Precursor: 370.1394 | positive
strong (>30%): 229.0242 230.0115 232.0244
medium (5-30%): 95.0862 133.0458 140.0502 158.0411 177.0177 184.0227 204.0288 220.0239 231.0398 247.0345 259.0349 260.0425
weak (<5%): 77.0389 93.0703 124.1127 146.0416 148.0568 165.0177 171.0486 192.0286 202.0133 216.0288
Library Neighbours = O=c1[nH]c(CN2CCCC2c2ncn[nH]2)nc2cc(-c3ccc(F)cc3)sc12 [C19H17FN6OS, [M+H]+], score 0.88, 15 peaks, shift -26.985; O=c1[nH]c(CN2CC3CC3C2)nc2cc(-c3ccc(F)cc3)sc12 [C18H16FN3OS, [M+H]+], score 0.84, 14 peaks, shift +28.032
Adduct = [M+H]+
Candidate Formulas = C22H24ClNS (+0.9 ppm), C20H20FN3OS (+2.7 ppm), C16H26ClF2NO2S (-5.3 ppm), C12H24N3O8P (+5.5 ppm), C14H25FNO7P (-8.5 ppm); 92 CHNOPSFCl formulas within 10 ppm
Formula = C20H20FN3OS
Fragments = 260.0425 C13H9FN2OS+, 259.0349 C13H8FN2OS+, 247.0345 C12H8FN2OS+, 229.0242 C12H6FN2S+, 95.0862 C7H11+
Smiles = O=c1[nH]c(CN2CC3CCCCC32)nc2cc(-c3ccc(F)cc3)sc12
Instrument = Bruker timsTOF Pro 2
Collision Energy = 60 eV
Ccs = 191.9
